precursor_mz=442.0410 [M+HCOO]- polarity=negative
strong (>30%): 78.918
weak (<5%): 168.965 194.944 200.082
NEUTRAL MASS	397.0426
FORMULA	C19H16BrN3O2
PRECURSOR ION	C20H17BrN3O4-
GROUPS	amide, benzene ring, aryl bromide
SMILES	c1cc(-c2ccc(NC(=O)Cc3ccc(Br)cc3)cc2)nn(C)c1=O
INSTRUMENT	Orbitrap ID-X
COLLISION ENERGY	NCE 60
